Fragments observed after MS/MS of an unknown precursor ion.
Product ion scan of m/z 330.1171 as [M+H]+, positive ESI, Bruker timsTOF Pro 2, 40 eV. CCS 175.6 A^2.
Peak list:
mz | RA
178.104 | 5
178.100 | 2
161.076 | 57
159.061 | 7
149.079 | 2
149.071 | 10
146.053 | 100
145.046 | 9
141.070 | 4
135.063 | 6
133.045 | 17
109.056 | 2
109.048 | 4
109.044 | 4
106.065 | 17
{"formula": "C15H20FNO4S", "smiles": "O=S(=O)(CC)CC(=O)NCC1CCOC1c1ccc(F)cc1"}
